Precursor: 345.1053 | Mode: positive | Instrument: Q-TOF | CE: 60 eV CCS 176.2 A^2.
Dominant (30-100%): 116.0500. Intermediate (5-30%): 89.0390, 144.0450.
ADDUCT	[M+H]+
FORMULA	C18H14F2N2O3
SMILES	COC(=O)C(NC(=O)c1cccc2[nH]ccc12)c1ccc(F)cc1F
